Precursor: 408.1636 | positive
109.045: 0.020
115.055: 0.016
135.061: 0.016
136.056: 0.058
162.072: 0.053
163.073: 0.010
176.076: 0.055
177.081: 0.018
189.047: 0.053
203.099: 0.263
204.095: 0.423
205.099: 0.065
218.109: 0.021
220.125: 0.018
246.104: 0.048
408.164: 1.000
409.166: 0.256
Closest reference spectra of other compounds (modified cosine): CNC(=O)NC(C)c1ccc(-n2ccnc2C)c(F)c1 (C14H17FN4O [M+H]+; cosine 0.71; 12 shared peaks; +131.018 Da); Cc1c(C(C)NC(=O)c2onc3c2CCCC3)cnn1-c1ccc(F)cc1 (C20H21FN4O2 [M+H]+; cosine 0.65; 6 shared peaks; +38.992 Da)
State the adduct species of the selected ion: [M+H]+
Candidate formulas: C19H28F3NOS2 (-0.3 ppm), C22H19F2N5O (+1.4 ppm), C15H22N9O3P (-4.9 ppm); 129 CHNOPSFCl formulas within 10 ppm
Which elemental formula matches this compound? C22H19F2N5O
Identify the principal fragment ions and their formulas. 246.104 C13H13FN3O+; 189.047 C10H6FN2O+
Please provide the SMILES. Cc1nccn1-c1ccc(C(C)NC(=O)c2c[nH]nc2-c2ccccc2F)cc1F
Instrument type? Bruker timsTOF Pro 2
CE: 20/40/60 eV combined
Collision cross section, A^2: 201.3
